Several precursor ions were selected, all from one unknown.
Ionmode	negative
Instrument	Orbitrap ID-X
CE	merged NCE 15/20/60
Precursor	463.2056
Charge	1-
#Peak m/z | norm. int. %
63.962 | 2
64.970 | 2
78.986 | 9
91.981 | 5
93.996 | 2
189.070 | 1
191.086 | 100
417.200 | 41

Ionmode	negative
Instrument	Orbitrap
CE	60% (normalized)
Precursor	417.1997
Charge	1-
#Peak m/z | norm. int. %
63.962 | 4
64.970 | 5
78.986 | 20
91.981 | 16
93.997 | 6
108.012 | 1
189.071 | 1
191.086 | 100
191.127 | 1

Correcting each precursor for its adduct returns 418.2074 from 463.2056 as [M+HCOO]-, 418.2070 from 417.1997 as [M-H]-.
From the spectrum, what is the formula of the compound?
C18H34N4O3S2
Which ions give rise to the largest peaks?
from the [M+HCOO]- precursor, 417.200 C18H33N4O3S2-; 191.086 C7H15N2O2S-; 91.981 CH2NO2S-; 78.986 CH3O2S-
What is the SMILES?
CS(=O)(=O)NCC1CCCCN1C(=O)NCC1(N2CCSCC2)CCCC1
